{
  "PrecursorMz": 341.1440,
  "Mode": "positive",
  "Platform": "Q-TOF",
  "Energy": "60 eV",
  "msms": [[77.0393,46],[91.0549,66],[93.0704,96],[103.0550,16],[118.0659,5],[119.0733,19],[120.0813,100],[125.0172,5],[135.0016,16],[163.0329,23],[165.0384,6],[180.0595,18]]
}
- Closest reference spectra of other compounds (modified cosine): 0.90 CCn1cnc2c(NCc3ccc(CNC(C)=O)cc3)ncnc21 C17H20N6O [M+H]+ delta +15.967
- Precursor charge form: [M+H]+
- Which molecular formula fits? C18H20N4OS
- Assign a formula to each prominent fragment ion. 180.0595 C8H10N3S+, 163.0329 C8H7N2S+, 120.0813 C8H10N+, 119.0733 C8H9N+, 103.0550 C8H7+, 93.0704 C7H9+, 91.0549 C7H7+, 77.0393 C6H5+
- Informative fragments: 91.0549 = benzyl/tropylium; 77.0393 = phenyl
- Which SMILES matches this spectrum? CCc1nc(NCc2ccc(CNC(C)=O)cc2)c2ccsc2n1
- Name: N-({4-[({2-ethylthieno[2,3-d]pyrimidin-4-yl}amino)methyl]phenyl}methyl)acetamide
